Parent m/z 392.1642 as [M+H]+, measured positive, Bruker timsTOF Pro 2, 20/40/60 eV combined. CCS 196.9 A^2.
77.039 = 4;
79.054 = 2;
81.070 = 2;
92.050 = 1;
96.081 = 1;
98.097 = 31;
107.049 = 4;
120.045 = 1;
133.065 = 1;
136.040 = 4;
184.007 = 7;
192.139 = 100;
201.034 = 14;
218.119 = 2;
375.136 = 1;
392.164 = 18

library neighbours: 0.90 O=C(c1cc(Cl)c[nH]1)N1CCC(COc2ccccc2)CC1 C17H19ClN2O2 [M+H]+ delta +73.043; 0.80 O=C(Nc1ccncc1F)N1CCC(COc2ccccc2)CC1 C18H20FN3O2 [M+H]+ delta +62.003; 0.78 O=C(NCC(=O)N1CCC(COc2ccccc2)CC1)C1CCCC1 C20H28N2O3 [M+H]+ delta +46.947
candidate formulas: C19H25N3O4S (+0.9 ppm), C10H30N7O3PS2 (-5.1 ppm), C23H17N7 (+6.1 ppm), C13H30ClN3O6S (+6.5 ppm), C15H26F4NO4P (+8.6 ppm); 105 CHNOPSFCl formulas within 10 ppm
formula: C19H25N3O4S
groups: amide; sulfonamide; benzene ring; piperidine
smiles: Cc1[nH]c(C(=O)N2CCC(COc3ccccc3)CC2)c(C)c1S(N)(=O)=O
name: 2,4-dimethyl-5-[4-(phenoxymethyl)piperidine-1-carbonyl]-1H-pyrrole-3-sulfonamide
